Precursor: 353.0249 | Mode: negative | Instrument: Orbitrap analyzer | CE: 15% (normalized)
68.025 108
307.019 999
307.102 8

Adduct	[M+HCOO]-
Neutral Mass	308.0273
Formula	C12H13BrN4O
Smiles	C(C)(Cn1cncn1)C(=O)Nc1ccc(Br)cc1
